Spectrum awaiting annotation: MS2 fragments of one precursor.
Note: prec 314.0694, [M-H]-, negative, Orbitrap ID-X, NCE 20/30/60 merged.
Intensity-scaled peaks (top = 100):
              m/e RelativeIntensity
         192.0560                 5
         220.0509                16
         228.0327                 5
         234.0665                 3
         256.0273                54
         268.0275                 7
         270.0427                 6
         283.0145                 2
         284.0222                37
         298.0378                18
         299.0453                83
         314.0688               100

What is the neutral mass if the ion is [M-H]-? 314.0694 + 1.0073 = 315.0767 Da.
27 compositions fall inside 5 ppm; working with C16H14ClN3O2 (-2.5 ppm; RDBE 11).
Annotated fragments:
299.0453 C15H10ClN3O2-, loss of a methyl radical (CH3)
298.0378 C15H9ClN3O2-, loss of CH4
284.0222 C14H7ClN3O2-, loss of C2H6
270.0427 C14H9ClN3O-, loss of C2H4O
268.0275 C14H7ClN3O-, loss of C2H6O
256.0273 C13H7ClN3O-, loss of C3H6O
234.0665 C14H8N3O-, loss of C2H5ClO
Matched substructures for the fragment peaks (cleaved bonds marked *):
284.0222 *Oc1cc2ncnc(Nc3cccc(Cl)c3)c2cc1O*
The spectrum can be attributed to Tyrphostin, C16H14ClN3O2, COc1cc2ncnc(Nc3cccc(Cl)c3)c2cc1OC.
